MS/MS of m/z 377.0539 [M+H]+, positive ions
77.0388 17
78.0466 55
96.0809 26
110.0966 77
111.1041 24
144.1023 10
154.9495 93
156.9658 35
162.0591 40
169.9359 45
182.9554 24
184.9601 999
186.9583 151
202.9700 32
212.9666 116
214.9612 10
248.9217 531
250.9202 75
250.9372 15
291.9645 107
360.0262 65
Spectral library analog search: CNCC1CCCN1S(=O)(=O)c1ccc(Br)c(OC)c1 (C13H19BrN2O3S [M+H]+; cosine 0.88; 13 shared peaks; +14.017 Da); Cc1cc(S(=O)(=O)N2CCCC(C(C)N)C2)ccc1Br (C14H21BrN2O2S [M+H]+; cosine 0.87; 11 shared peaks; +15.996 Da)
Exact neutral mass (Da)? 376.0456
What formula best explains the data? C14H21BrN2O3S
For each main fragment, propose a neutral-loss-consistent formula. 291.9645 C9H11BrNO3S+, 248.9217 C7H6BrO3S+, 184.9601 C7H6BrO+, 154.9495 C6H4Br+, 110.0966 C7H12N+
Total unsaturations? 5
Predicted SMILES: COc1cc(S(=O)(=O)N2CCCC(C(C)N)C2)ccc1Br
Instrument: Bruker timsTOF Pro 2
CE: 40 eV
CCS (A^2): 179.6
